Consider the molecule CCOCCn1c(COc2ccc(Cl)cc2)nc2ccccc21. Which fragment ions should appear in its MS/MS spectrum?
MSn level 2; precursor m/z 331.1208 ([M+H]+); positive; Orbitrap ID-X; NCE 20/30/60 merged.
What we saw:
strong (>30%): 132.0683 [C8H8N2+] 160.0994 [C10H12N2+] 331.1212 [C18H20ClN2O2+]
medium (5-30%): 131.0608 [C8H7N2+]
weak (<5%): 159.0919 [C10H11N2+] 175.0869 [C10H11N2O+] 203.1180 [C12H15N2O+] 204.1257 [C12H16N2O+]
